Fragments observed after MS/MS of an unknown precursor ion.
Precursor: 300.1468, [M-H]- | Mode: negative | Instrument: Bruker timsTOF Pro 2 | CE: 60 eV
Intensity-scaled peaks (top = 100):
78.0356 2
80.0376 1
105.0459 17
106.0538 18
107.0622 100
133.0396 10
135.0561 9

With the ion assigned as [M-H]-, the free molecule has mass 300.1468 + 1.0073 = 301.1541.
Got 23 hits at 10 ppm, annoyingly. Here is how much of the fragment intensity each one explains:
C15H19N5O2 +0.7 ppm, 100%
C10H20ClN9 +3.5 ppm, 100%
C13H18F3N5 +8.8 ppm, 100%
Equally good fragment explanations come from C15H19N5O2 and C10H20ClN9. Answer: C15H19N5O2, with +0.7 ppm error and RDBE 9.
My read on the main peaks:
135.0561 C7H7N2O-, loss of C8H11N3O
133.0396 C7H5N2O-, loss of C8H13N3O
107.0622 C6H7N2-, loss of C9H11N3O2
106.0538 C6H6N2-, loss of C9H12N3O2
105.0459 C6H5N2-, loss of C9H13N3O2
Fragment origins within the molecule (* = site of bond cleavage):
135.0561 *C1(c2ncc[nH]2)CCOC1
133.0396 *C(=O)c1cc(C2CC2)n(*)n1
107.0622 *c1cc(C2CC2)n(*)n1
106.0538 *c1cc(C2CC2)n(*)n1
Answer: 5-cyclopropyl-N-[3-(1H-imidazol-2-yl)oxolan-3-yl]-1-methyl-1H-pyrazole-3-carboxamide; C15H19N5O2; Cn1nc(C(=O)NC2(c3ncc[nH]3)CCOC2)cc1C1CC1
